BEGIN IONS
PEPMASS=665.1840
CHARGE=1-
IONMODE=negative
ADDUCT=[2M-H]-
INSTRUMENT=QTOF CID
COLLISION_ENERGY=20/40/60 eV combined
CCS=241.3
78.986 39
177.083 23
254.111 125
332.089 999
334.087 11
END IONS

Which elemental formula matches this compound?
C13H17F2N3O3S
Predicted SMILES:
CS(=O)(=O)NCC(=O)NC1CCN(c2ccc(F)cc2F)C1
